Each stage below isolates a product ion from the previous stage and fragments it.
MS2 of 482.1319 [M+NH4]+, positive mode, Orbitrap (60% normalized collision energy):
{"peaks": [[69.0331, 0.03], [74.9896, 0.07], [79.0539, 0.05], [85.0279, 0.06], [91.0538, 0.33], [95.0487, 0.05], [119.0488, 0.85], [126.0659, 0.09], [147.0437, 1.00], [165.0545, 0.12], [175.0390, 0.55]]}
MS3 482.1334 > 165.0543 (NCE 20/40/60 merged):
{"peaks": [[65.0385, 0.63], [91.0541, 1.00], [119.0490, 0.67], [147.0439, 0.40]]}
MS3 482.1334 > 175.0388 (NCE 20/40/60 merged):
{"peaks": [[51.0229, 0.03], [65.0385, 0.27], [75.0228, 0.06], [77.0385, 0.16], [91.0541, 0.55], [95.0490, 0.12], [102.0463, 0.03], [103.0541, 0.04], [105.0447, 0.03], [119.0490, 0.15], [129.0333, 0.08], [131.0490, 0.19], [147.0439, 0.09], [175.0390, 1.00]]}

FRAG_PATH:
C18H28NO12S+ -(C9H19NO9S)-> C9H9O3+
C18H28NO12S+ -(C8H21NO9S)-> C10H7O3+
FORMULA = C18H24O12S
CLASS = Prenol lipids
NP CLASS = Terpenoids; Monoterpenoids; Iridoids monoterpenoids
SMILES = CSC(=O)OCC1=CC(O)C2C(C(=O)O)=COC(OC3OC(CO)C(O)C(O)C3O)C12
NAME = paederosidic acid
REPORTED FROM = Paederia scandens, Paederia foetida, Saprosma scortechinii
